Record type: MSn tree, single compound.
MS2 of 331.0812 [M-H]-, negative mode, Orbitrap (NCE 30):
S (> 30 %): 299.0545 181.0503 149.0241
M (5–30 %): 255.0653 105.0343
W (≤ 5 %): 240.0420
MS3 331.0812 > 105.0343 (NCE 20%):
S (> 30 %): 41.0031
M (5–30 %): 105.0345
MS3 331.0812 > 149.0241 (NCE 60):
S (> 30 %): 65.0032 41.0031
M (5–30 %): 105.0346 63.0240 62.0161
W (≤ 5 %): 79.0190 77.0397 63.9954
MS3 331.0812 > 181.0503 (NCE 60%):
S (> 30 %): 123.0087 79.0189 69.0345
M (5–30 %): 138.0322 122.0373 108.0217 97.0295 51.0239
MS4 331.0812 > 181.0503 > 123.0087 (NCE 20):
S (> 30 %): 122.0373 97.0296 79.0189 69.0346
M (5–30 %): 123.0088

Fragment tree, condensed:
C17H15O7- -(C10H10O6)-> C7H5O-
C17H15O7- -(C9H10O4)-> C8H5O3-
C17H15O7- -(C8H6O3)-> C9H9O4- -(C3H6O)-> C6H3O3-
Q: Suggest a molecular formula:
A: C17H16O7
Q: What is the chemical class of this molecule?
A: Benzophenones
Q: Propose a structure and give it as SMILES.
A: O(C)C(=O)c1cc(O)cc(OC)c1C(=O)c1c(O)cc(C)cc1O
Q: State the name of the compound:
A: Sulochrin
Q: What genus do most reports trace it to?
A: Aspergillus
